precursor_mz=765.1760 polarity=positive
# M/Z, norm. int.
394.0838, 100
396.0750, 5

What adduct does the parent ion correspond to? [2M+Na]+. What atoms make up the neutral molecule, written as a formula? C18H17N3O4S. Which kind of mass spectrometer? Bruker timsTOF Pro 2. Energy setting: 20 eV. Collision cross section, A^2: 254.5.
